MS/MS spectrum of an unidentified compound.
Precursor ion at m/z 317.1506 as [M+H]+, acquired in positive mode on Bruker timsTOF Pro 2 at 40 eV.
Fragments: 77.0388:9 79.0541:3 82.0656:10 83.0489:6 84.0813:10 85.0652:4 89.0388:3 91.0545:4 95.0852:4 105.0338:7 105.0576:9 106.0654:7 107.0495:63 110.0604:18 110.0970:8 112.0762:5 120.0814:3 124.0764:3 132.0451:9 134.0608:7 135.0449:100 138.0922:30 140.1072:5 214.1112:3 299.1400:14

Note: [M+H]+ assumed; M = 317.1506 - 1.0073 = 316.1433 Da.
Tolerance 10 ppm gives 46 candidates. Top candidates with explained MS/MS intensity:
C17H20N2O4 +3.2 ppm, 99%
C11H21N6O3P +6.5 ppm, 99%
C10H17FN8O3 +8.1 ppm, 99%
Candidate C17H20N2O4 preferred (+3.2 ppm, RDBE 9); candidates such as C11H21N6O3P achieve the same coverage only with more heteroatom kinds.
Assigned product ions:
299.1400 C17H19N2O3+, loss of water (H2O)
138.0922 C8H12NO+, loss of C9H9NO3
135.0449 C8H7O2+, loss of C9H14N2O2
110.0604 C6H8NO+, loss of C11H13NO3
107.0495 C7H7O+, loss of C10H14N2O3
Taken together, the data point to CCc1noc(CC)c1CC(=O)NCc1ccc(C(=O)O)cc1 (C17H20N2O4).
